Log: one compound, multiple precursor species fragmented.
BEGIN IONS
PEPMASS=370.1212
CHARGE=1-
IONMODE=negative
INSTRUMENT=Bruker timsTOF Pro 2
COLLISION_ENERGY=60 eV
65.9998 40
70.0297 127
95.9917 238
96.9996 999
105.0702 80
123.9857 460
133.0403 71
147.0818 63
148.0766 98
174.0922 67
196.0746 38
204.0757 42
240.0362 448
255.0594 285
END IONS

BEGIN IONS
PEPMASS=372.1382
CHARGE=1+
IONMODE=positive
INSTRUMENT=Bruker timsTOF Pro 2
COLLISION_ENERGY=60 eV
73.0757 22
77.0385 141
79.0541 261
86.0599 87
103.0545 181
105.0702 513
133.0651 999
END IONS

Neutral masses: 371.1285 from 370.1212 as [M-H]-, 371.1309 from 372.1382 as [M+H]+.
Determine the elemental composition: C19H21N3O3S
Assigned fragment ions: from the [M+H]+ precursor, 133.0651 C9H9O+, 105.0702 C8H9+, 103.0545 C8H7+, 79.0541 C6H7+, 77.0385 C6H5+
2D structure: CCc1ccc(C(=O)Nc2sccc2C(=O)N2CCNC(=O)CC2)cc1
